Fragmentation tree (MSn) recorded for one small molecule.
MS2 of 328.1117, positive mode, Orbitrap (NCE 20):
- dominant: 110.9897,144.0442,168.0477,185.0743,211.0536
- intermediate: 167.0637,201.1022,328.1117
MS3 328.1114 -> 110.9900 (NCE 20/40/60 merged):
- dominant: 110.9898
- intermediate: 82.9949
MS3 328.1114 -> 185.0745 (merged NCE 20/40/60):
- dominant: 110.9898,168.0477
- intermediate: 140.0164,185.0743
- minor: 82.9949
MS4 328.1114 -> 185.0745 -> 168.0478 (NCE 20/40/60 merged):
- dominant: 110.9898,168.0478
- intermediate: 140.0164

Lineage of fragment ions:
C17H18N3O2S+ -(C12H15N3O)-> C5H3OS+
C17H18N3O2S+ -(C9H5NO)-> C8H13N2OS+ -(H3N)-> C8H10NOS+
Adduct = [M+H]+
Formula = C17H17N3O2S
Smiles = O=C(NCCCNC(=O)c1cccs1)c1cc2ccccc2[nH]1
Name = N-{3-[(thiophen-2-ylcarbonyl)amino]propyl}-1H-indole-2-carboxamide
